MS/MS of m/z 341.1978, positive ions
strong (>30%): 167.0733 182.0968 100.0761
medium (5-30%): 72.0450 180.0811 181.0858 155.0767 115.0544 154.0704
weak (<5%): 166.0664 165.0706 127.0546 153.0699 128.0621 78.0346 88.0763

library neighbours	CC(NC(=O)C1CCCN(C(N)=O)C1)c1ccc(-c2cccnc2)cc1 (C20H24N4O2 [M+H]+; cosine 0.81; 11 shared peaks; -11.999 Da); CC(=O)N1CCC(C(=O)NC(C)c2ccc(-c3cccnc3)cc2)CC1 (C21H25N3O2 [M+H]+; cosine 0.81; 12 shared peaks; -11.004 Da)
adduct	[M+H]+
candidate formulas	C19H24N4O2 (+1.8 ppm), C14H24F4N4O (+5.6 ppm), C18H28O6 (+5.7 ppm), C16H28N4O2S (-8.2 ppm), C12H29N4O5P (+8.7 ppm); 37 CHNOPSFCl formulas within 10 ppm
formula	C19H24N4O2
fragments	182.0968 C13H12N+; 180.0811 C13H10N+; 167.0733 C12H9N+; 100.0761 C5H10NO+; 72.0450 C3H6NO+
smiles	c1cc(C(C)NC(=O)NCCC(=O)N(C)C)ccc1-c1cccnc1
name	N,N-dimethyl-3-[({1-[4-(pyridin-3-yl)phenyl]ethyl}carbamoyl)amino]propanamide
instrument	Bruker timsTOF Pro 2
collision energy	60 eV
ccs	188.3
